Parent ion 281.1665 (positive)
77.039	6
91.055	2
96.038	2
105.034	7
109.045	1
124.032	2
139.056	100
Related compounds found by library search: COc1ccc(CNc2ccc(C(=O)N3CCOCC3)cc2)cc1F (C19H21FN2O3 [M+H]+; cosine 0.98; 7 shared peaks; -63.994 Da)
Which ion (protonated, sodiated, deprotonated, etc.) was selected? [M+H]+
Formula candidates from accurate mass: C15H21FN2O2 (+1.8 ppm), C12H22F2N2O3 (-2.2 ppm), C10H22ClFN6 (+4.9 ppm), C15H24N2OS (-6.1 ppm), C10H24N4O3S (+8.3 ppm); 12 CHNOPSFCl formulas within 10 ppm
What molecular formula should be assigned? C15H21FN2O2
Calculated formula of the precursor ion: C15H22FN2O2+
Which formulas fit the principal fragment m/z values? 139.056 C8H8FO+, 77.039 C6H5+
Ring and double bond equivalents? 6
Output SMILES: COc1ccc(CNC2(C(N)=O)CCCCC2)cc1F
Which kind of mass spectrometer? Bruker timsTOF Pro 2
Energy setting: 40 eV
Collision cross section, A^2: 167.3
